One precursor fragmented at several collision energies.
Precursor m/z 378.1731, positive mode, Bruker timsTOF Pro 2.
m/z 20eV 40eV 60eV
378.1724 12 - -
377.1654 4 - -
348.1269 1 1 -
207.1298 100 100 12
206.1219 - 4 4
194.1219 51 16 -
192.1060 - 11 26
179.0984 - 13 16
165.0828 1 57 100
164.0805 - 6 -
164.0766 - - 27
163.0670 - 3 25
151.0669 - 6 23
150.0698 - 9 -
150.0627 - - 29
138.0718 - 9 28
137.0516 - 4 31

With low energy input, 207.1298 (C12H16FN2+) is the prominent product ion; with high energy input, 165.0828 (C9H10FN2+) is.
Adduct	[M+H]+
Fragments	207.1298 C12H16FN2+, 194.1219 C11H15FN2+, 192.1060 C11H13FN2+, 179.0984 C10H12FN2+, 165.0828 C9H10FN2+, 164.0766 C9H9FN2+, 163.0670 C9H8FN2+, 151.0669 C8H8FN2+
Formula	C21H20FN5O
Smiles	CCCN1CCN(Cc2nnc(-c3ccc(C#N)cc3)o2)c2cc(F)ccc21
